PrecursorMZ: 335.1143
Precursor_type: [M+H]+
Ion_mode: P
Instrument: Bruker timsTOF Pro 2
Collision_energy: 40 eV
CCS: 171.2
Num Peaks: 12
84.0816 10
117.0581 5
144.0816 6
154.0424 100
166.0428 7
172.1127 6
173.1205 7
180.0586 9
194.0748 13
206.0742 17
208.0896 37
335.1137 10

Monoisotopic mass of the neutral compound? 334.1060
Chemical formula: C15H18ClF3N2O
Major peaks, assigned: 144.0816 C7H11FNO+, 117.0581 C5H8FNO+, 84.0816 C5H10N+
Groups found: amide; aniline nitrogen; benzene ring; pyrrolidine; trifluoromethyl; aryl chloride
Can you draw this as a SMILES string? FC(F)(F)CC(=O)NCC1CCN(c2cc(Cl)ccc2C)C1
